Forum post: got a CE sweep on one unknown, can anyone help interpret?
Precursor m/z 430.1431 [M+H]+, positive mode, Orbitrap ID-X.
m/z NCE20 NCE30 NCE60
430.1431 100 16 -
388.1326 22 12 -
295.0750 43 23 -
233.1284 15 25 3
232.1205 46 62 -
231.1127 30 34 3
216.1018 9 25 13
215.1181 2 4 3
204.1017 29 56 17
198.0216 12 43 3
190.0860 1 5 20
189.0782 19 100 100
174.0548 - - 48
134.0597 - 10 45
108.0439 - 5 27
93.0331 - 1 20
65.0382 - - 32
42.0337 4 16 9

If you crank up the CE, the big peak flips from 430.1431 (C21H24N3O5S+) to 189.0782 (C11H11NO2+).
Fragments: 388.1326 C19H22N3O4S+; 295.0750 C13H15N2O4S+; 233.1284 C13H17N2O2+; 232.1205 C13H16N2O2+; 231.1127 C13H15N2O2+; 216.1018 C13H14NO2+; 204.1017 C12H14NO2+; 198.0216 C8H8NO3S+
Formula: C21H23N3O5S
Smiles: COc1ccc2c(c1)C1(CCN(S(=O)(=O)c3ccc(NC(C)=O)cc3)C1)C(=O)N2C
Name: N-[4-({5-METHOXY-1-METHYL-2-OXO-1,2-DIHYDROSPIRO[INDOLE-3,3'-PYRROLIDIN]-1'-YL}SULFONYL)PHENYL]ACETAMIDE
